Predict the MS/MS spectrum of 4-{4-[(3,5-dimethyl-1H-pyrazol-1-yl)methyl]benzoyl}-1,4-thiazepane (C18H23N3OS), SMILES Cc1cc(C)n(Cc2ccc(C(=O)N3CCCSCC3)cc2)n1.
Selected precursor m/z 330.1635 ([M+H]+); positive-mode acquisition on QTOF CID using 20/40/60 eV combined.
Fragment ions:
| m/z | rel. int. | ion |
|---|---|---|
| 90.047 | 11 | C7H6+ |
| 91.055 | 96 | C7H7+ |
| 105.070 | 11 |  |
| 116.054 | 16 | C5H10NS+ |
| 118.042 | 12 |  |
| 185.108 | 14 | C12H13N2+ |
| 206.100 | 17 | C12H16NS+ |
| 213.103 | 54 | C13H13N2O+ |
| 234.095 | 74 | C13H16NOS+ |
| 330.164 | 100 | C18H24N3OS+ |
Ion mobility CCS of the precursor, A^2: 188.1
